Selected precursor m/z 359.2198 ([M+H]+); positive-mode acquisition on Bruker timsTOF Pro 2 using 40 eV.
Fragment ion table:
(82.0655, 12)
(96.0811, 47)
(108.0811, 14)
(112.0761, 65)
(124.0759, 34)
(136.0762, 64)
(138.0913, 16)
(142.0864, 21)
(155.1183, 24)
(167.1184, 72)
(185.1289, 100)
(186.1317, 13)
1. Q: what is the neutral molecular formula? C18H26N6O2
2. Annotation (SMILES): CNC(=O)CC1(O)CCCN(Cc2nnnn2-c2c(C)cccc2C)C1
